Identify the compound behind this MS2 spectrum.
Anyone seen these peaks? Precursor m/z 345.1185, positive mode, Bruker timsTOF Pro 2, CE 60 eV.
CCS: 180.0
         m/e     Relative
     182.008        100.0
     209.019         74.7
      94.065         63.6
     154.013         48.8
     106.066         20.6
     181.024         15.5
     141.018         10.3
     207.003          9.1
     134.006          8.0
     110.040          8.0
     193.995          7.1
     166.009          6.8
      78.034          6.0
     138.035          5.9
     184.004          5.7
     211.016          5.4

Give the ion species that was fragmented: [M+H]+. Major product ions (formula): 209.019 C9H6FN2OS+, 181.024 C8H6FN2S+, 154.013 C7H5FNS+, 106.066 C7H8N+, 94.065 C6H8N+. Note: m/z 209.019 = C9H6FN2OS+. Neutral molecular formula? C17H17FN4OS. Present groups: urea, benzene ring, pyridine, thiazole, aryl fluoride. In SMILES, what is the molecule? Cc1c(F)ccc2sc(NC(=O)N(C)CCc3ccccn3)nc12.
